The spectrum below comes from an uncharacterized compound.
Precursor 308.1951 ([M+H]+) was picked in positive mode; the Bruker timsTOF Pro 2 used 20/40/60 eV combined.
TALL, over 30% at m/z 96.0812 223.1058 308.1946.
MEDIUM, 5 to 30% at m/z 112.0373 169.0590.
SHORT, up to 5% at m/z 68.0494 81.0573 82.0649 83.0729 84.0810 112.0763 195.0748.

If [M+H]+ is correct, the neutral compound is 308.1951 - 1.0073 = 307.1878 Da.
Of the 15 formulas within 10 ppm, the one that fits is C14H24F3N3O (+2.2 ppm, RDBE 3).
So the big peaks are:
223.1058 C9H14F3N2O+, loss of piperidine (C5H11N)
169.0590 C5H8F3N2O+, loss of C9H17N
112.0373 C3H5F3N+, loss of C11H20N2O
96.0812 C6H10N+, loss of C8H15F3N2O
68.0494 C4H6N+, loss of C10H19F3N2O
Fragment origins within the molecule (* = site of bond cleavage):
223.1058 *C1CCCN(CC(=O)NCC(F)(F)F)C1
The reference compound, O=C(CN1CCCC(N2CCCCC2)C1)NCC(F)(F)F, has the formula C14H24F3N3O.
